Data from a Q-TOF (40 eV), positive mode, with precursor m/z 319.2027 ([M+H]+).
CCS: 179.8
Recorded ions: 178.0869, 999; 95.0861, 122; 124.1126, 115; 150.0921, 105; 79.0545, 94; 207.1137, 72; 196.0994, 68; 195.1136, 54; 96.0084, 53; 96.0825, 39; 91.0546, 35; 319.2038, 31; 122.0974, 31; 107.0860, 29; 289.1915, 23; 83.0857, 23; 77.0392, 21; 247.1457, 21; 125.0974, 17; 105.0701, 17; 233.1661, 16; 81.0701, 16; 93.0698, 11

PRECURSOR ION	C18H27N2O3+
FORMULA	C18H26N2O3
RDBE	7
SMILES	c1(C(=O)N2CCCC2C2CCCO2)coc(C2CCCCC2)n1
